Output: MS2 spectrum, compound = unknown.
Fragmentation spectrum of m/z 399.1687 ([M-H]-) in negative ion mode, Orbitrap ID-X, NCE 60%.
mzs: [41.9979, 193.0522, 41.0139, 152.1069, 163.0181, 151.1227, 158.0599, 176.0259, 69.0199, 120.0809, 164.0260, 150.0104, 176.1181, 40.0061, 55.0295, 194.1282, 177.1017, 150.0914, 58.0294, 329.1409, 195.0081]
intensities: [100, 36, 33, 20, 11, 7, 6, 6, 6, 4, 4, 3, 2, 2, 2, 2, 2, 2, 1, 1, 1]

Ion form [M-H]-; neutral M computed as 399.1687 + 1.0073 = 400.1760.
Q: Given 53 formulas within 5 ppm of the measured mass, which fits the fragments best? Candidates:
C21H20N8O -0.1 ppm, 99%
C18H21FN8O2 -2.9 ppm, 99%
C20H24N4O5 +3.3 ppm, 99%
C20H25ClN6O -4.6 ppm, 99%
Tie-break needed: C20H25ClN6O = C21H20N8O on fragment coverage. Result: C20H25ClN6O (-4.6 ppm, RDBE 11).
Diagnostic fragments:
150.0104 C8H5ClN-, loss of C12H19N5O
120.0809 C8H10N-, loss of C12H14ClN5O
69.0199 CHN4-, loss of C19H23ClN2O
41.9979 CNO-, loss of C19H24ClN5; cyanate
The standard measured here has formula C20H25ClN6O and structure C(C(=O)NCCc1c[nH]c2ccc(Cl)cc12)C1(Cn2cnnn2)CCCCC1.
Alternative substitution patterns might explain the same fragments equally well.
